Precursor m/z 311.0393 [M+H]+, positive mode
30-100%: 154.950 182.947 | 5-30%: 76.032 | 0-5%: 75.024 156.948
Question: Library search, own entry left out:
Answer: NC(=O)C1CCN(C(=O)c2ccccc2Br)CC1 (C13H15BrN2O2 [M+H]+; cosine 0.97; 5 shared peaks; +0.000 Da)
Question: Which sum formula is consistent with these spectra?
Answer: C13H15BrN2O2
Question: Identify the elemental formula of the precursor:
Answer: C13H16BrN2O2+
Question: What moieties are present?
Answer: amide; benzene ring; pyrrolidine; aryl bromide
Question: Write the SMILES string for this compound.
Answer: c1cc(Br)ccc1C(=O)N1CC(C)C(C(N)=O)C1
Question: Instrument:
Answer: Bruker timsTOF Pro 2
Question: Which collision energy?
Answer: 60 eV
Question: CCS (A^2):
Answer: 161.8
